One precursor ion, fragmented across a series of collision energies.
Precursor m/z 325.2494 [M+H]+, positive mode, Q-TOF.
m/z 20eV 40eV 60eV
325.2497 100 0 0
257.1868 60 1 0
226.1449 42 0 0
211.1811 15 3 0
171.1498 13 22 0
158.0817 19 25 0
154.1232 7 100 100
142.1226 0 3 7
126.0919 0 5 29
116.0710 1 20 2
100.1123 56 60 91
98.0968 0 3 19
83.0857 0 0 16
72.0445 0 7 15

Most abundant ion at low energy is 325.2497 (C18H33N2O3+); at high energy it is 154.1232 (C9H16NO+).
1. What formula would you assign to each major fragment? 257.1868 C13H25N2O3+; 226.1449 C12H20NO3+; 211.1811 C12H23N2O+; 171.1498 C9H19N2O+; 158.0817 C7H12NO3+; 154.1232 C9H16NO+; 126.0919 C7H12NO+; 116.0710 C5H10NO2+
2. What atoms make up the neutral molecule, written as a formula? C18H32N2O3
3. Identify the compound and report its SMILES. CCC(OC1CCCC1)C(=O)NCCC(=O)N1CCCCCC1
